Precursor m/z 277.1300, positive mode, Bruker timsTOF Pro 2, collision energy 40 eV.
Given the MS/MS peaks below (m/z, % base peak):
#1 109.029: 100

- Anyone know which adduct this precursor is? [M+H]+
- Elemental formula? C13H16N4O3
- Precursor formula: C13H17N4O3+
- Label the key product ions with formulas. 109.029 C6H5O2+
- Structure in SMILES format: Cc1cocc1C(=O)N1CCOC(Cn2ccnn2)C1
